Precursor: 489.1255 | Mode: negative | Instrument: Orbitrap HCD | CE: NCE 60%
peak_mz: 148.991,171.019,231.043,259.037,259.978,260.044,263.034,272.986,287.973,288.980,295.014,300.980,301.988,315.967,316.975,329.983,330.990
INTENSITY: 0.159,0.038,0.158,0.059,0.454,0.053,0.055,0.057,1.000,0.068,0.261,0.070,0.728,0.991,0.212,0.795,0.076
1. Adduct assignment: [M-H]-
2. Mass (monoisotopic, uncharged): 490.1339
3. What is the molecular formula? C24H25Cl2FN4O2
4. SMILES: COc1cc2c(Nc3ccc(Cl)c(Cl)c3F)ncnc2cc1OCC1CC2CN(C)CC2C1
5. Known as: Tesevatinib
